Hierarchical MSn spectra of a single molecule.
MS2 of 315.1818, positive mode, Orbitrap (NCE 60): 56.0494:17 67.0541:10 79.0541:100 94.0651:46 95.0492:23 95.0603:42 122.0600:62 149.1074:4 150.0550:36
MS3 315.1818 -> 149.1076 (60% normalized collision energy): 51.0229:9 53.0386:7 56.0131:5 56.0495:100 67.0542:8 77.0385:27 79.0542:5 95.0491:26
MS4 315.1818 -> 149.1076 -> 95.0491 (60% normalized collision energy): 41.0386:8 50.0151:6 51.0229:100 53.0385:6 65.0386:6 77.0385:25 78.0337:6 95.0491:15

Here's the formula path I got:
C17H23N4O2+ -(C8H10N2O2)-> C9H13N2+
- What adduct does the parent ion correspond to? [M+H]+
- Candidate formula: C17H22N4O2
- Tentative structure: CCc1cc(C(=O)N2CCC(Cc3cnn(C)c3)C2)cc(=O)[nH]1
